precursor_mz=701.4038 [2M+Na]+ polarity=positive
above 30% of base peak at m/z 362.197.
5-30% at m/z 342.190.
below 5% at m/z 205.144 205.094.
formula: C16H26FN5O2
fragments: 362.197 C16H26FN5NaO2+, 342.190 C16H25N5NaO2+, 205.144 C11H17N4+
smiles: CC(C)(C)c1nc(CN2CC(F)CC2C(=O)N2CCOCC2)n[nH]1
instrument: Bruker timsTOF Pro 2
collision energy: 60 eV
ccs: 251.2
